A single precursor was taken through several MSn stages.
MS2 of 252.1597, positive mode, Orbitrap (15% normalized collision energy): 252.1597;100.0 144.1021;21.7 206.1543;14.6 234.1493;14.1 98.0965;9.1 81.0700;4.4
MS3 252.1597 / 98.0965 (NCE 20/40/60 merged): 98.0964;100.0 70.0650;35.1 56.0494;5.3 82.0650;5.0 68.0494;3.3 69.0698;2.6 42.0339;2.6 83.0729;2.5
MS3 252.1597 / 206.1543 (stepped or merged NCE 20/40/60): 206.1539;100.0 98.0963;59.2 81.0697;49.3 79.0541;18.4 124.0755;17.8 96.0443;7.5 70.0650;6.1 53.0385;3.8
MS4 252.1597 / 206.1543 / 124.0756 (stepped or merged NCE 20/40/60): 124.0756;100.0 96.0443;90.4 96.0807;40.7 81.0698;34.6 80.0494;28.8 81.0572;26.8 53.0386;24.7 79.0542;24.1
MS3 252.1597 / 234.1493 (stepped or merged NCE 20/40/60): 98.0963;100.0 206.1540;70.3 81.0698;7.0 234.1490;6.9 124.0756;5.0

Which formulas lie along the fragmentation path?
C14H22NO3+, minus C8H10O3 gives C6H12N+
C14H22NO3+, minus CH2O2 gives C13H20NO+, minus C6H10 gives C7H10NO+
C14H22NO3+, minus H2O gives C14H20NO2+
adduct: [M+H]+
formula: C14H21NO3
smiles: C1CN(C(=O)C2CC=CCC2)CC(C)(C(=O)O)C1
name: 1-(cyclohex-3-ene-1-carbonyl)-3-methylpiperidine-3-carboxylic acid
